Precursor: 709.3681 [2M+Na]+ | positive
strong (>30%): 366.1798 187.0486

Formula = C19H25N3O3
Precursor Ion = C38H50N6NaO6+
Fragments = 366.1798 C19H25N3NaO3+, 187.0486 C8H8N2NaO2+
Groups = urea, benzene ring, pyridine
Smiles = Cc1ccn(C)c(=O)c1NC(=O)N(C)Cc1cccc(OC(C)C)c1
Name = 1-(1,4-dimethyl-2-oxo-1,2-dihydropyridin-3-yl)-3-methyl-3-{[3-(propan-2-yloxy)phenyl]methyl}urea
Instrument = Bruker timsTOF Pro 2
Collision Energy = 40 eV
Ccs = 264.2
